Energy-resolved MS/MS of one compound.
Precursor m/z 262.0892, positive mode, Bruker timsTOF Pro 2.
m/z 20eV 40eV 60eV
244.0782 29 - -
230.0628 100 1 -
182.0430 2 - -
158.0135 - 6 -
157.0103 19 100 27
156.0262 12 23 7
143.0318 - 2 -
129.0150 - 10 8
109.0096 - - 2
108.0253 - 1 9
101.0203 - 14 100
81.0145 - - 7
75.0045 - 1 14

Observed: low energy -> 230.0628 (C10H10F2NO3+) base peak; high energy -> 101.0203 (C5H3F2+) base peak.
adduct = [M+H]+
fragments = 244.0782 C11H12F2NO3+, 230.0628 C10H10F2NO3+, 157.0103 C7H3F2O2+, 156.0262 C7H4F2NO+, 101.0203 C5H3F2+
formula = C11H13F2NO4
smiles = COCC(CO)NC(=O)c1ccc(O)c(F)c1F
